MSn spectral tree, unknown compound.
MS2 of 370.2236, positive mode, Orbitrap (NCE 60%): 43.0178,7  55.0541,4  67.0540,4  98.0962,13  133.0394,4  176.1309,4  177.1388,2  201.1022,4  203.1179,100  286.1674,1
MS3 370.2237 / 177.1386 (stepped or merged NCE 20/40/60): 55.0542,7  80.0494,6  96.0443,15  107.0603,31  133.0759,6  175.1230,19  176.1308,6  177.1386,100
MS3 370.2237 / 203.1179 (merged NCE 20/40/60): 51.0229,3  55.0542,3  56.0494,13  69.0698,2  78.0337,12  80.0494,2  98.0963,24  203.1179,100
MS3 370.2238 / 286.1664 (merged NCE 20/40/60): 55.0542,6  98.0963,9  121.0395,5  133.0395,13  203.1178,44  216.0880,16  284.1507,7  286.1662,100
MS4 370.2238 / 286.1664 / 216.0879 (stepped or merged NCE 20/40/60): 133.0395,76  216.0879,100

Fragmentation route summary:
C20H28N5O2+, minus C9H11N3O2 gives C11H17N2+
C20H28N5O2+, minus C8H13N3O gives C12H15N2O+
C20H28N5O2+, minus C5H8O gives C15H20N5O+, minus C5H10 gives C10H10N5O+
{"adduct": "[M+H]+", "formula": "C20H27N5O2", "smiles": "CC1CCN(c2ccc(C(=O)Nc3cnn(CC4CCCO4)c3)cn2)CC1"}
